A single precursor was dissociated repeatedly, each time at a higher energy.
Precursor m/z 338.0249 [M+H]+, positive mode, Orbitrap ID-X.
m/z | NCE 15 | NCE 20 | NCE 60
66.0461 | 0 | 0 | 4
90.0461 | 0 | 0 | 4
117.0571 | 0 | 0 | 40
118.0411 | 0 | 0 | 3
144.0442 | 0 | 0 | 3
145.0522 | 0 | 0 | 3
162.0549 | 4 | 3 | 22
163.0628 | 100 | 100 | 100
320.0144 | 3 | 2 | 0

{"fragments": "163.0628 C9H9NO2+, 162.0549 C9H8NO2+, 117.0571 C8H7N+", "formula": "C15H12ClNO4S", "smiles": "c12cccc(C(=O)O)c1N(S(=O)(=O)c1ccccc1Cl)CC2"}
